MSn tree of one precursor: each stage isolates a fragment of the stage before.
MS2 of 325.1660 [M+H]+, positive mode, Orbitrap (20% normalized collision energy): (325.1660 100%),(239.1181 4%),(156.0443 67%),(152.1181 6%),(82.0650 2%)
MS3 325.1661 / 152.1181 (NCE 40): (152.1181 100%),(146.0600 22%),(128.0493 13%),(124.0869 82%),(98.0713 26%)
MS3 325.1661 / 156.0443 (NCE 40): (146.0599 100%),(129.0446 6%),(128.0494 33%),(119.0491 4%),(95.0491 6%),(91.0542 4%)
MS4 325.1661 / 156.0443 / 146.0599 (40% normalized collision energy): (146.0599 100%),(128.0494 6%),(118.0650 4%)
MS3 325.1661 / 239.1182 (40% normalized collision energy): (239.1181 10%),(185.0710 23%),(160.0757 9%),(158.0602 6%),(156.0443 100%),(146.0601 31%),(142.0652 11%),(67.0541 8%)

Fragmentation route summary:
C18H21N4O2+, minus C10H7NO2 gives C8H14N3+
C18H21N4O2+, minus C8H15N3O gives C10H6NO+
C18H21N4O2+, minus C3H6N2O gives C15H15N2O+
Formula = C18H20N4O2
Smiles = O=C(c1cncc2ccccc12)N1CCC(N2CCNC2=O)CC1
